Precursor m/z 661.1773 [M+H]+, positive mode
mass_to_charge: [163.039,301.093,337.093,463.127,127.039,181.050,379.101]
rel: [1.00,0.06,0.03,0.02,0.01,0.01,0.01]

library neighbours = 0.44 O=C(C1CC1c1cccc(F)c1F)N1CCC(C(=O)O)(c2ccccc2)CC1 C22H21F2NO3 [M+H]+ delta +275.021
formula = C31H32O16
class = Carboxylic acids and derivatives / Pentacarboxylic acids and derivatives
smiles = CC(O)(CC(=O)O)CC(=O)OC1C(OC(=O)C=Cc2ccc(O)c(O)c2)CC(O)(C(=O)O)CC1OC(=O)C=Cc1ccc(O)c(O)c1
instrument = Orbitrap ID-X
collision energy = NCE 20%
